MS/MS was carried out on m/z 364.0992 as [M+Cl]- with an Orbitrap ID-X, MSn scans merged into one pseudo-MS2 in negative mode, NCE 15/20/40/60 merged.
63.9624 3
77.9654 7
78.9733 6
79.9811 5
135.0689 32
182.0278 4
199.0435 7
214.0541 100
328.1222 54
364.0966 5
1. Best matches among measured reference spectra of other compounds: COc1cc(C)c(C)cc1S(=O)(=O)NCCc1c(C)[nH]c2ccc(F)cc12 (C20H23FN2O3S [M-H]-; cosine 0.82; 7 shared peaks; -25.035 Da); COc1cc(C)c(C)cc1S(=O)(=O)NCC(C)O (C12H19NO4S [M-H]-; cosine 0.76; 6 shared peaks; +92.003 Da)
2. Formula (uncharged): C15H23NO5S
3. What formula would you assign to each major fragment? 328.1222 C15H22NO5S-; 214.0541 C9H12NO3S-; 199.0435 C9H11O3S-; 182.0278 C8H8NO2S-; 79.9811 H2NO2S-; 78.9733 HNO2S-; 77.9654 NO2S-
4. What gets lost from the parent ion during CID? ClH (hydrogen chloride) to 328.1222
5. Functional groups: alcohol; methoxy; sulfonamide; benzene ring
6. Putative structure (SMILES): S(=O)(=O)(NCC1(O)CCOCC1)c1cc(C)c(C)cc1OC
